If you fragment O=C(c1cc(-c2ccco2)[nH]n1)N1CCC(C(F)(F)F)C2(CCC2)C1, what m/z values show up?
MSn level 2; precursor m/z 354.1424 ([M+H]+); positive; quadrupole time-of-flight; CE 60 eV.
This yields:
m/z	77.039	78.035	105.036	106.030	133.040	154.103	161.035
relative abundance	25.6	10.0	54.4	58.4	12.4	4.2	100.0
ion	C6H5+	-	-	-	-	C9H13FN+	C8H5N2O2+
Collision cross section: 176.5
